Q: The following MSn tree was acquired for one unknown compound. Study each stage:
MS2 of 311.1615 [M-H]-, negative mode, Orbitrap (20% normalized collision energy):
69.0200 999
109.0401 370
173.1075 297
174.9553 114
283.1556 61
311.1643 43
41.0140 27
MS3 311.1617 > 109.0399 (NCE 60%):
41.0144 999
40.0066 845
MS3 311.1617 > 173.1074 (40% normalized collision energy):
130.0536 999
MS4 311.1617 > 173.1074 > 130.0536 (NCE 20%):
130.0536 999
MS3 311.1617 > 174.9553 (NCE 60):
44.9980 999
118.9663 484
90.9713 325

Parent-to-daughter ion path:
C16H19N6O- -(C5H6N4O)-> C11H13N2- -(C3H7)-> C8H6N2-
Q: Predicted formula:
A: C16H20N6O
Q: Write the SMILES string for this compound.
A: n1ncn(CCCC(=O)Nc2cccc3c2ccn3C(C)C)n1
